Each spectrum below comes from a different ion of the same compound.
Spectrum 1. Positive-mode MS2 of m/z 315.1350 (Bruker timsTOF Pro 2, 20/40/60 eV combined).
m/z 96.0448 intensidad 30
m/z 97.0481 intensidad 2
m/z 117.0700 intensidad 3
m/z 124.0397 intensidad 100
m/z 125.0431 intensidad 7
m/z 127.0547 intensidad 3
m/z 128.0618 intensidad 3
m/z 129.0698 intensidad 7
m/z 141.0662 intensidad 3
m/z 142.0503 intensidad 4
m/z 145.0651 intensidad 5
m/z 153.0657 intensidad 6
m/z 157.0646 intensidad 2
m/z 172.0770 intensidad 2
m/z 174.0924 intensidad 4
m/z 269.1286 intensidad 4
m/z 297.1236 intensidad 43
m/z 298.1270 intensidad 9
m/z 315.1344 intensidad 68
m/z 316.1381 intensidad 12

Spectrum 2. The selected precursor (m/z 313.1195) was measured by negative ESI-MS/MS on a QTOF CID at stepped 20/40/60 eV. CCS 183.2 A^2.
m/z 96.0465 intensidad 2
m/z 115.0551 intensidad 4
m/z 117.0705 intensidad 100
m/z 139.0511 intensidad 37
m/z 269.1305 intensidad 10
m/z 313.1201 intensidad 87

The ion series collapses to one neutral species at 314.1277 from 315.1350 as [M+H]+; 314.1268 from 313.1195 as [M-H]-.
{"formula": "C17H18N2O4", "fragments": "from the [M-H]- precursor, 269.1305 C16H17N2O2-, 139.0511 C6H7N2O2-, 117.0705 C9H9-, 115.0551 C9H7-", "smiles": "CCc1nc(C(=O)N2CC(C(=O)O)C(c3ccccc3)C2)co1", "name": "(3S,4R)-1-(2-ethyl-1,3-oxazole-4-carbonyl)-4-phenylpyrrolidine-3-carboxylic acid"}
